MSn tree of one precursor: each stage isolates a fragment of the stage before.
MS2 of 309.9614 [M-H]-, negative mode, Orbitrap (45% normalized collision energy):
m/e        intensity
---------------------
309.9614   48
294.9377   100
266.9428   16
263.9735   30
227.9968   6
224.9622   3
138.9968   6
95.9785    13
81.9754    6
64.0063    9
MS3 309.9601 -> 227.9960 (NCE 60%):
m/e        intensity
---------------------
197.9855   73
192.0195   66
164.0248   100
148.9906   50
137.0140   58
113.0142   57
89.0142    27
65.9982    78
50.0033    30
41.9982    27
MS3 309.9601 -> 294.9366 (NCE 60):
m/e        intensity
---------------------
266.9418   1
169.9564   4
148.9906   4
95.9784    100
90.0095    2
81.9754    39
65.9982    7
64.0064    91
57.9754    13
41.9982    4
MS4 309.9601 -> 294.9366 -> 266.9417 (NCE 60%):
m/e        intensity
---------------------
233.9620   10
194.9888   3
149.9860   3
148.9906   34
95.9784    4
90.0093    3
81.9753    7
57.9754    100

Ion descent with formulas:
C12H6Cl2N3OS- -(CH3ClS)-> C11H3ClN3O-
C12H6Cl2N3OS- -(CH3)-> C11H3Cl2N3OS- -(CO)-> C10H3Cl2N3S-
Neutral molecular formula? C12H7Cl2N3OS
Suggested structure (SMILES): CSc1nc(-c2ccc(Cl)cc2Cl)[nH]c(=O)c1C#N
Best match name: 2-(2,4-dichlorophenyl)-4-hydroxy-6-(methylsulfanyl)-5-pyrimidinecarbonitrile
